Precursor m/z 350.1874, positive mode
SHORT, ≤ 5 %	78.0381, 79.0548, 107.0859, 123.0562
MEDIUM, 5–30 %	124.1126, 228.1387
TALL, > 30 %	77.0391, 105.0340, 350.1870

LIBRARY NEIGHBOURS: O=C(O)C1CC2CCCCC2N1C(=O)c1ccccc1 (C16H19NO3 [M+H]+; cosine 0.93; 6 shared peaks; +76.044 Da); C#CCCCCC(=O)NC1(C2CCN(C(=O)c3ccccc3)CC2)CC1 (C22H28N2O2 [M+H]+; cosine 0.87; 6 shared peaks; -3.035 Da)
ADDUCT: [M+H]+
NEUTRAL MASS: 349.1790
FORMULA: C21H23N3O2
SMILES: O=C(NC12CCCC1N(C(=O)c1ccccc1)CCC2)c1cccnc1
NAME: N-{1-benzoyl-octahydro-1H-cyclopenta[b]pyridin-4a-yl}pyridine-3-carboxamide
INSTRUMENT: Bruker timsTOF Pro 2
COLLISION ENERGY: stepped 20/40/60 eV
CCS: 186.3
